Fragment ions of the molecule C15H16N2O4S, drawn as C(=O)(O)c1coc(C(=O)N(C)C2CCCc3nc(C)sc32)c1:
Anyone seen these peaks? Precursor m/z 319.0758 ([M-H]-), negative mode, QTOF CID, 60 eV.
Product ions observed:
65.004; 3%
70.997; 100%
82.996; 2%
96.047; 3%
104.051; 3%
106.066; 3%
112.023; 24%
125.029; 5%
140.053; 6%
154.064; 2%
156.083; 2%
184.039; 2%
